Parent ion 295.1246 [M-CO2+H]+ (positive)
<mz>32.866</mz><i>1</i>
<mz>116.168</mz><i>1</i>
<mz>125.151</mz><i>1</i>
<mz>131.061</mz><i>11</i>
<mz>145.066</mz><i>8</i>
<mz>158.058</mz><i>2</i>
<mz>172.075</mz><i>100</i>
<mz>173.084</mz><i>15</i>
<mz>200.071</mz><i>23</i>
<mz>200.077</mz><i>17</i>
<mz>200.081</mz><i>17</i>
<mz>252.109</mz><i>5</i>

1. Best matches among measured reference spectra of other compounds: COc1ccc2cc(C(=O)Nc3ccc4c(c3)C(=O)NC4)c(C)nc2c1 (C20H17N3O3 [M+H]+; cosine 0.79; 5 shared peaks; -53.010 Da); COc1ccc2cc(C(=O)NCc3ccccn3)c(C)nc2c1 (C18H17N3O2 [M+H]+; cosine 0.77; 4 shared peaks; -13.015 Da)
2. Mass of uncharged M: 338.1078
3. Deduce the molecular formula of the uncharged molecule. C16H16F2N2O4
4. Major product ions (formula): 252.109 C13H14F2N2O+, 200.071 C12H10NO2+, 172.075 C11H10NO+
5. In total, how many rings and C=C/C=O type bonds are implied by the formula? 9
6. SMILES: COc1ccc2cc(C(=O)NC(CC(F)F)C(=O)O)c(C)nc2c1
7. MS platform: Bruker timsTOF Pro 2
8. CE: 40 eV
9. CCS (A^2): 167.8
